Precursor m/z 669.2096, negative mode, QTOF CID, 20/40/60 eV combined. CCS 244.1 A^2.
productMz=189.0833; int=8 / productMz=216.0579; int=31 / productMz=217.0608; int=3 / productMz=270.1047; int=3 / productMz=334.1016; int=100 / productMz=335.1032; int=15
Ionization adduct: [2M-H]-. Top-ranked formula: C16H15F2N3O3. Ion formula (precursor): C32H29F4N6O6-. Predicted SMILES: Cn1cc(C(=O)N2CCC(C(=O)O)C2)c(-c2ccc(F)cc2F)n1.
